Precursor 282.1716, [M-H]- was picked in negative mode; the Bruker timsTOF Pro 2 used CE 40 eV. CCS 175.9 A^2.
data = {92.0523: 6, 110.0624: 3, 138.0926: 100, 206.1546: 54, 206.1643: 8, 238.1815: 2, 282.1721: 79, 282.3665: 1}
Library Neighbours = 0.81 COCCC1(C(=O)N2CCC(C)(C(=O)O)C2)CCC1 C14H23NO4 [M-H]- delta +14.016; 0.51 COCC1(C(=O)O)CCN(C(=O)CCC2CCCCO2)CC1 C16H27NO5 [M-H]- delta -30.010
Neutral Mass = 283.1784
Formula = C15H25NO4
Fragments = 206.1546 C13H20NO-; 138.0926 C8H12NO-; 110.0624 C6H8NO-; 92.0523 C6H6N-
Smiles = COCCC1(C(=O)N2CCC(C(=O)O)CC2)CCCC1
